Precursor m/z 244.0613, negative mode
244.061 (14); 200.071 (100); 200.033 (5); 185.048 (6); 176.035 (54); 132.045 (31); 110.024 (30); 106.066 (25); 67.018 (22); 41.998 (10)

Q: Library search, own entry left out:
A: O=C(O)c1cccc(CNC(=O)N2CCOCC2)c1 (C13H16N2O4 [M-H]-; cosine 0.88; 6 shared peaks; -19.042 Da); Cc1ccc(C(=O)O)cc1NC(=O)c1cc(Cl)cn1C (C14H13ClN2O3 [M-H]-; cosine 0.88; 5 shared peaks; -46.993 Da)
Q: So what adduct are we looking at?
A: [M-H]-
Q: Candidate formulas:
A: C13H11NO4 (-0.9 ppm), C5H13ClFN5O3 (-2.1 ppm), C8H12ClN5O2 (+2.5 ppm), C7H12N5O3P (+3.3 ppm); 10 CHNOPSFCl formulas within 5 ppm
Q: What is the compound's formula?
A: C13H11NO4
Q: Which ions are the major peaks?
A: 200.071 C12H10NO2-; 176.035 C9H6NO3-; 132.045 C8H6NO-
Q: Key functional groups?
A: carboxylic acid, amide, benzene ring, furan
Q: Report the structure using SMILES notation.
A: Cc1ccc(C(=O)O)cc1NC(=O)c1ccco1
Q: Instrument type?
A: Orbitrap ID-X
Q: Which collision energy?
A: 30% (normalized)
